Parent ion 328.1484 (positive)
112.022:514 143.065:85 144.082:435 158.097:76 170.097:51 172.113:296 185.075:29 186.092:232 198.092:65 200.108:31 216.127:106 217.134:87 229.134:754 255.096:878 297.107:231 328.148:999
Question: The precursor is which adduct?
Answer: [M+H]+
Question: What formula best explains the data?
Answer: C18H21N3OS
Question: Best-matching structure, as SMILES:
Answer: Cc1ncsc1CN(C)C(=O)CCc1c[nH]c2c(C)cccc12
Question: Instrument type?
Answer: Bruker timsTOF Pro 2
Question: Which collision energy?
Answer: 20 eV
Question: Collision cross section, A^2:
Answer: 166.0
